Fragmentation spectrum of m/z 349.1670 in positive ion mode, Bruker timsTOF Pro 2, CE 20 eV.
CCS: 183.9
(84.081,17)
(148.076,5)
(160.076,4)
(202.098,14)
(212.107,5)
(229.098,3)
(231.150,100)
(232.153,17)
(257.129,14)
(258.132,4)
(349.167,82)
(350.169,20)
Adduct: [M+H]+
Neutral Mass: 348.1586
Formula: C20H20N4O2
Smiles: c1(C#N)c[nH]c(C(=O)N2CCC(c3c[nH]c4ccc(OC)cc34)CC2)c1
Name: 5-[4-(5-methoxy-1H-indol-3-yl)piperidine-1-carbonyl]-1H-pyrrole-3-carbonitrile
